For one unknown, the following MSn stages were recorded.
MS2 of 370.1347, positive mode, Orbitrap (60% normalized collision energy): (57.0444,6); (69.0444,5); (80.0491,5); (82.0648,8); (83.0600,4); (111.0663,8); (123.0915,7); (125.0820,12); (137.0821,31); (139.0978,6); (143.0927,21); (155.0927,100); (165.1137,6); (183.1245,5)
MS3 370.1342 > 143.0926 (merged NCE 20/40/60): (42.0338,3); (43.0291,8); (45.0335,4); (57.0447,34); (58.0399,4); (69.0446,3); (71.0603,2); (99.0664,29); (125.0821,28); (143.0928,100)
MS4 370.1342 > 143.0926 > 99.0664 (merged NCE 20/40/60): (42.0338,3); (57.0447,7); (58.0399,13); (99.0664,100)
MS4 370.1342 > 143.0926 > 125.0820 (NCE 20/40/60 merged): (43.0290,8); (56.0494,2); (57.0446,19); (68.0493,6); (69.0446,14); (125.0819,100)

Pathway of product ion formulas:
C15H21FN5O3S+ -(C10H10FNO2S)-> C5H11N4O+ -(C2H4O)-> C3H7N4+
C15H21FN5O3S+ -(C10H10FNO2S)-> C5H11N4O+ -(H2O)-> C5H9N4+
Adduct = [M+H]+
Formula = C15H20FN5O3S
Smiles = CC(O)c1nnc(N2CCN(S(=O)(=O)c3ccc(F)cc3)CC2)n1C
